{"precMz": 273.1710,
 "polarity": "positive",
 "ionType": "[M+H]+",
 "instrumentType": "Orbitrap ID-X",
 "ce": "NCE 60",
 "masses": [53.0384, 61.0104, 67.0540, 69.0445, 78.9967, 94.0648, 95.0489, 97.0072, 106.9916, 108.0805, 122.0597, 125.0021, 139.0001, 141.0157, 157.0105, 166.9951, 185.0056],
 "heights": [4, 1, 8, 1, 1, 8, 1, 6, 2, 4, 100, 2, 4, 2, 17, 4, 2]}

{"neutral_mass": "272.1637", "fragments": "122.0597 C7H8NO+, 94.0648 C6H8N+, 67.0540 C5H7+", "formula": "C15H20N4O", "smiles": "Cc1ccc(C(=O)N2CCC(n3ccnc3)CC2)n1C"}
